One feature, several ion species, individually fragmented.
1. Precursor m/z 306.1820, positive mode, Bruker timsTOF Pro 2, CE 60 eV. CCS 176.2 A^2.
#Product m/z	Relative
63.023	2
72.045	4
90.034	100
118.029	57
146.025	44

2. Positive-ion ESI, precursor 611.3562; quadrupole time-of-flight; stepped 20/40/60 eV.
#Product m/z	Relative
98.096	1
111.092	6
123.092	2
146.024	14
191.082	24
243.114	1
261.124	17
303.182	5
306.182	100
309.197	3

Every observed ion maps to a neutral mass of 305.1747 from 306.1820 as [M+H]+, 305.1745 from 611.3562 as [2M+H]+.
Question: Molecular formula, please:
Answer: C16H23N3O3
Question: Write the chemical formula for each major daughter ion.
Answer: from the [2M+H]+ precursor, 306.182 C16H24N3O3+, 261.124 C14H17N2O3+, 191.082 C10H11N2O2+, 146.024 C8H4NO2+
Question: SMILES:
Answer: CN(C)C(=O)Nc1cccc(C(=O)N2CC(O)C(C)(C)C2)c1
